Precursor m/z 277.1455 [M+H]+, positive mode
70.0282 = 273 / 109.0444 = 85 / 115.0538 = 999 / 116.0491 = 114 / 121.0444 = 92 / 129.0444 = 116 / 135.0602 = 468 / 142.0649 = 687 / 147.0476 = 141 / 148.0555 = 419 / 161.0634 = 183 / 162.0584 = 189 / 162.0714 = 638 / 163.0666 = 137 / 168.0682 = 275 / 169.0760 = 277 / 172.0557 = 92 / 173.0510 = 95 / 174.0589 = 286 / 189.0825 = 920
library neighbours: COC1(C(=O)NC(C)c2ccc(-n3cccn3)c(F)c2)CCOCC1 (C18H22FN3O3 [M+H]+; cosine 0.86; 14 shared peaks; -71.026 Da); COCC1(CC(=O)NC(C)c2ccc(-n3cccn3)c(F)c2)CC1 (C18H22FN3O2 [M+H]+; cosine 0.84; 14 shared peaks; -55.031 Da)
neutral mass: 276.1386
formula: C14H17FN4O
smiles: CCNC(=O)NC(C)c1ccc(-n2cccn2)c(F)c1
instrument: Orbitrap ID-X
collision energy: NCE 60%
